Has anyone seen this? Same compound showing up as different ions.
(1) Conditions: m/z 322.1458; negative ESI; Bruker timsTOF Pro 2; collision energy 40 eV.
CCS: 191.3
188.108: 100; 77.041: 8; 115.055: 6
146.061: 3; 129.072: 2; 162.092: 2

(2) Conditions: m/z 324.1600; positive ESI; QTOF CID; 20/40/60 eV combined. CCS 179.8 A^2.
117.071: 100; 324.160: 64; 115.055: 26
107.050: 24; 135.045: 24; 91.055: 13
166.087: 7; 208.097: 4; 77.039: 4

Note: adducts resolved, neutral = 323.1531 from 322.1458 as [M-H]-; 323.1527 from 324.1600 as [M+H]+.
- What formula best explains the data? C20H21NO3
- Annotated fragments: from the [M+H]+ precursor, 135.045 C8H7O2+, 117.071 C9H9+, 115.055 C9H7+, 107.050 C7H7O+, 91.055 C7H7+
- In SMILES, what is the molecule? O=C(CC1CCc2ccccc21)N(C)Cc1ccc(C(=O)O)cc1
- Can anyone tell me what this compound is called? 4-{[2-(2,3-dihydro-1H-inden-1-yl)-N-methylacetamido]methyl}benzoic acid
